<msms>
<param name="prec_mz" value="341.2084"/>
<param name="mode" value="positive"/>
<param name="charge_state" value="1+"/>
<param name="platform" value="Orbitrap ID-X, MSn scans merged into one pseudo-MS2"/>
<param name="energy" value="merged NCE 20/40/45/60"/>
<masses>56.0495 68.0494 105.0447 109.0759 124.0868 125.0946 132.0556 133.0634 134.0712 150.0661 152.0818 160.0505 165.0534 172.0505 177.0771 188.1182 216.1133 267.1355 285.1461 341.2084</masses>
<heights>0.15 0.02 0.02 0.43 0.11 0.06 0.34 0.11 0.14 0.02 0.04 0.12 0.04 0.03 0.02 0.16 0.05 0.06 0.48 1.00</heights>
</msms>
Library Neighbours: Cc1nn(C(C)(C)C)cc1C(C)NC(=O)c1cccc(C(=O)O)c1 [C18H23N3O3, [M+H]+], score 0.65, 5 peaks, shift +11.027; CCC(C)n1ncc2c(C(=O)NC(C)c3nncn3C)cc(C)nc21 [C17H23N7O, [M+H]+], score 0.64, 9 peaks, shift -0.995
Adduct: [M+H]+
Formula: C18H24N6O
Fragments: 285.1461 C14H17N6O+, 132.0556 C7H6N3+, 109.0759 C6H9N2+
Smiles: CCC(C)n1ncc2c(C(=O)Nc3c(C)nn(C)c3C)cc(C)nc21
